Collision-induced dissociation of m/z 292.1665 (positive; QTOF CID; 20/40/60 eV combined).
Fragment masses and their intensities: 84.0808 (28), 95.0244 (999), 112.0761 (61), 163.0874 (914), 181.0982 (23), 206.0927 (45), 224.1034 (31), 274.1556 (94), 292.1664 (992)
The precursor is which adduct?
[M+H]+
Composition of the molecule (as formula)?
C15H21N3O3
What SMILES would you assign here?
O=C(O)C1CCCN(C(=O)c2ccn(C3CCCC3)n2)C1
